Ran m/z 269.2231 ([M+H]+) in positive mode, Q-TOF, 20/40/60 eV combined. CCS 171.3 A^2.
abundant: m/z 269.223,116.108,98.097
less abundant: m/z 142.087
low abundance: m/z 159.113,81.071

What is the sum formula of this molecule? C15H28N2O2. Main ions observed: 142.087 C7H12NO2+; 116.108 C6H14NO+; 98.097 C6H12N+. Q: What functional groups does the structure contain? alcohol; urea; pyrrolidine. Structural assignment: CC(O)C1CCN(C(=O)NC2CCC(C)(C)CC2)C1.
